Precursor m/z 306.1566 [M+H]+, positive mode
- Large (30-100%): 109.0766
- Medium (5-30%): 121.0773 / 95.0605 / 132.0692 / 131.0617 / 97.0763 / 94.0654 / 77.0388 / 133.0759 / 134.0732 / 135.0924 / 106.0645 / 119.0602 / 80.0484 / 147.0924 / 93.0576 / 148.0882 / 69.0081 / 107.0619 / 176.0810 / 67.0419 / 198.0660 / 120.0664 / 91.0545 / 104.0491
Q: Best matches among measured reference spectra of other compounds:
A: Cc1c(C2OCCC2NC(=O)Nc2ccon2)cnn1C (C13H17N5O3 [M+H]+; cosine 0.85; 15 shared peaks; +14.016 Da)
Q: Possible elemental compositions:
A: C9H22F3N5OS (-1.3 ppm), C14H19N5O3 (+1.8 ppm), C12H21F2N5S (+2.5 ppm), C10H23F3N3O2P (+4.3 ppm), C12H16FN9 (-6.4 ppm); 18 CHNOPSFCl formulas within 10 ppm
Q: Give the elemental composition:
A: C14H19N5O3
Q: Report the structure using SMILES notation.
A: Cc1conc1NC(=O)NC1CCOC1c1cnn(C)c1C
Q: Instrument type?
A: Bruker timsTOF Pro 2
Q: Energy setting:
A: 60 eV
Q: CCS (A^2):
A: 172.9
